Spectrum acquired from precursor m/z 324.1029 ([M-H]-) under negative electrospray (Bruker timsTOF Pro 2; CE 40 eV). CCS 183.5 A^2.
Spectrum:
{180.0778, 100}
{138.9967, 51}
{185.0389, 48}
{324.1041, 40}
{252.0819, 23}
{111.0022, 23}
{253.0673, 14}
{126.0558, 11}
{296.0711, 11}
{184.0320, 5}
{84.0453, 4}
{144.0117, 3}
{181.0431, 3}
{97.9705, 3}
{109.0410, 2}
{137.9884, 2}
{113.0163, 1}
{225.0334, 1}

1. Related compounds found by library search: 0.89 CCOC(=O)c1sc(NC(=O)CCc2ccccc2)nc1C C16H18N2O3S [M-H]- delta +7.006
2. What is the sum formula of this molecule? C14H19N3O4S
3. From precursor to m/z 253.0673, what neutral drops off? C3H5NO
4. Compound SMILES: CCOC(=O)c1sc(NC(=O)C2(C)CCC(=O)NC2)nc1C
